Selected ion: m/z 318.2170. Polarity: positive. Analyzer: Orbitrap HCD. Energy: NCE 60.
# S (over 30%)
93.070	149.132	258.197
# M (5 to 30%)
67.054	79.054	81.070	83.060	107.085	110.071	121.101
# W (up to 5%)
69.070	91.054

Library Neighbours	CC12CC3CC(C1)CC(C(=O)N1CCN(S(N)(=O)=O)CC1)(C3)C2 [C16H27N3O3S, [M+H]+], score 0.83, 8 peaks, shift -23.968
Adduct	[M+H]+
Candidate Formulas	C8H25F2N9O2 (-0.6 ppm), C18H27N3O2 (-1.9 ppm), C13H27F4N3O (+2.2 ppm), C11H24FN9O (+3.0 ppm), C11H27N9S (-4.1 ppm); 6 CHNOPSFCl formulas within 5 ppm
Formula	C18H27N3O2
Groups	ester; methoxy; secondary amine
Smiles	C12CC3CC(C1)CC(CNC(CC1C=NC=N1)C(=O)OC)(C2)C3
Name	M2 ion channel blocker
